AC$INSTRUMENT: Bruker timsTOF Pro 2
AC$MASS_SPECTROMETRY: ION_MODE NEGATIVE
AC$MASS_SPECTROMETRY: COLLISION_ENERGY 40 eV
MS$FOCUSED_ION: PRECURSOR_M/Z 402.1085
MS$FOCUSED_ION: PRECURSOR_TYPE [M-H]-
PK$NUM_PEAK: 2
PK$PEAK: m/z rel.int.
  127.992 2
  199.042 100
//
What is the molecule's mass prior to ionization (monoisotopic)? 403.1166. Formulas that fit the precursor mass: C16H18N7O4P (0.0 ppm), C13H22ClF3N5O2P (+1.5 ppm), C20H19F2N3O2S (-2.1 ppm); 163 CHNOPSFCl formulas within 10 ppm. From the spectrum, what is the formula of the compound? C20H19F2N3O2S. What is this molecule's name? 3-{[bis(4-fluorophenyl)methyl]sulfanyl}-4-[(oxolan-2-yl)methyl]-4,5-dihydro-1H-1,2,4-triazol-5-one. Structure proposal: O=c1[nH]nc(SC(c2ccc(F)cc2)c2ccc(F)cc2)n1CC1CCCO1.
